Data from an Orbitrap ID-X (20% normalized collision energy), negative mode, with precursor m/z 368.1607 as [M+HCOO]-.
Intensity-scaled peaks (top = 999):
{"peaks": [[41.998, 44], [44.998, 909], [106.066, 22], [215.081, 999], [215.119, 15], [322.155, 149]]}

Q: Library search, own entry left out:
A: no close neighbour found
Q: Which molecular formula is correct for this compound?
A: C19H21N3O2
Q: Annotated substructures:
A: alcohol, urea, benzene ring, indole
Q: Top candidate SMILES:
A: Cc1ccccc1NC(=O)NCC(O)c1ccc2c(ccn2C)c1
